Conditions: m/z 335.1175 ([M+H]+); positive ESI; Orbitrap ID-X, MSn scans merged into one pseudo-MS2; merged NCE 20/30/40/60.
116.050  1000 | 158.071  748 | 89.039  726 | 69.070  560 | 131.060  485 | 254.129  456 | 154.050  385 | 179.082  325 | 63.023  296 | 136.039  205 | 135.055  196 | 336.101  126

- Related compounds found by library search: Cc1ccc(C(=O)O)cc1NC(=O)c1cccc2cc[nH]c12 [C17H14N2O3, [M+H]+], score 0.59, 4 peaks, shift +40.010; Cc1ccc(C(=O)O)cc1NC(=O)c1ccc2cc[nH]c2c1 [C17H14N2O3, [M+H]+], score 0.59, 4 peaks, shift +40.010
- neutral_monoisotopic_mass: 334.1100
- Molecular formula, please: C15H18N4O3S
- Which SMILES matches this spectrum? CCC(C#N)(CC)c1nc(Cc2cccc(S(N)(=O)=O)c2)no1
